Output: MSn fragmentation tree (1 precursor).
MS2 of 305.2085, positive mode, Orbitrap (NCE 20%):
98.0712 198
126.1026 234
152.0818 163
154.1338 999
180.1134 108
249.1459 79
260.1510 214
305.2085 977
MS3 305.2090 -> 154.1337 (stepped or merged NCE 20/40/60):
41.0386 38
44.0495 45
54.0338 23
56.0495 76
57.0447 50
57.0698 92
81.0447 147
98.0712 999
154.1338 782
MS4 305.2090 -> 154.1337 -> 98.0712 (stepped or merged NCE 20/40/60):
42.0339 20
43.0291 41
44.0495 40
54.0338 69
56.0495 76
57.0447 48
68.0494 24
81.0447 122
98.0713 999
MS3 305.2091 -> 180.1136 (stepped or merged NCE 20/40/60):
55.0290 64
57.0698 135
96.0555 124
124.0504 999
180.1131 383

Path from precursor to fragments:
C15H25N6O+ -(C7H9N3O)-> C8H16N3+ -(C4H8)-> C4H8N3+
C15H25N6O+ -(C6H11N3)-> C9H14N3O+
Identify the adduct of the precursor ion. [M+H]+
Give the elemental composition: C15H24N6O
Q: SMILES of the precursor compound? CCC(C)n1nc(NC(=O)Nc2c(C)nn(C)c2C)cc1C
